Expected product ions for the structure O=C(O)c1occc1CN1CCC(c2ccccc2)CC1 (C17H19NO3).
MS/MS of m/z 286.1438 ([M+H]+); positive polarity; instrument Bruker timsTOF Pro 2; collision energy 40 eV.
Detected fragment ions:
69.0342; 2% C4H5O+
81.0341; 4% C5H5O+
97.0288; 19% C5H5O2+
109.0288; 7% C6H5O2+
123.0077; 3% C6H3O3+
125.0238; 100% C6H5O3+
160.1122; 4% C11H14N+
162.1282; 9% C11H16N+
164.0712; 2% C9H10NO2+
286.1437; 4% C17H20NO3+
